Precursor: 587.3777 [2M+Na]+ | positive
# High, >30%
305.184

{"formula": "C15H26N2O3", "fragments": "305.184 C15H26N2NaO3+", "rdbe": "4", "instrument": "Bruker timsTOF Pro 2", "collision_energy": "20 eV", "ccs": "248.2"}
